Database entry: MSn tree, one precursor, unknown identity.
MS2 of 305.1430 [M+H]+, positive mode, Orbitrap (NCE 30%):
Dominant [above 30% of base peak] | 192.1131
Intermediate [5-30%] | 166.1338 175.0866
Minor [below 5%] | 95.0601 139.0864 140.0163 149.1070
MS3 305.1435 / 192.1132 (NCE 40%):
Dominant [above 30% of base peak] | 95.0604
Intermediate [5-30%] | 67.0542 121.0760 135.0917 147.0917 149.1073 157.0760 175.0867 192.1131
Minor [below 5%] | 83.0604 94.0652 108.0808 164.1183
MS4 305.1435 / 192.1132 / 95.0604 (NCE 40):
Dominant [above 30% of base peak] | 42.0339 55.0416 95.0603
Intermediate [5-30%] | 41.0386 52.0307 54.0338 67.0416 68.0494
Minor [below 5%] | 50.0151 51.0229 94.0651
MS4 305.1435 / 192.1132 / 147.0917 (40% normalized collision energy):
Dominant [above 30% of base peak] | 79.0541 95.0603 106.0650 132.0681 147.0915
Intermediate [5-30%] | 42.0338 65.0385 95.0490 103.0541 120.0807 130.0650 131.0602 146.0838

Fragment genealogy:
C15H21N4OS+, minus C5H7NS gives C10H14N3O+, minus C5H7NO gives C5H7N2+
C15H21N4OS+, minus C5H7NS gives C10H14N3O+, minus CH3NO gives C9H11N2+
- State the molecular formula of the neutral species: C15H20N4OS
- Any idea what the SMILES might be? Cc1cscc1NC(=O)N1CCCC(c2ccn(C)n2)C1
